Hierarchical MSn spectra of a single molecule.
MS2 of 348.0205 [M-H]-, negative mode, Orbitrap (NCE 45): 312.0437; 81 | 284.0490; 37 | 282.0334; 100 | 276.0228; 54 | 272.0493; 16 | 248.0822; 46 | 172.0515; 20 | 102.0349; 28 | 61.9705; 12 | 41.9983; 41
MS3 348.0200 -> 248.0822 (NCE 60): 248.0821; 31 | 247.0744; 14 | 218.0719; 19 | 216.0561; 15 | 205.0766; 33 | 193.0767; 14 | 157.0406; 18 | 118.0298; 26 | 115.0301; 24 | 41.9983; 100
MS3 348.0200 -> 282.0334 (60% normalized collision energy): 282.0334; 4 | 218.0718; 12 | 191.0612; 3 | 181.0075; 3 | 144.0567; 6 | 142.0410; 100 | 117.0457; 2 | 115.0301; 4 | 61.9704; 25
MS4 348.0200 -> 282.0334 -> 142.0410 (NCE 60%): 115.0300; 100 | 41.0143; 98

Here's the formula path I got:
C15H11ClN3O3S- -(ClHO2S)-> C15H10N3O-
C15H11ClN3O3S- -(CH3ClO)-> C14H8N3O2S- -(C6H4O2S)-> C8H4N3-
1. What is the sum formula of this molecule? C15H12ClN3O3S
2. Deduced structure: O=C(CCl)Nc1cccc(NC2=NS(=O)(=O)c3ccccc32)c1
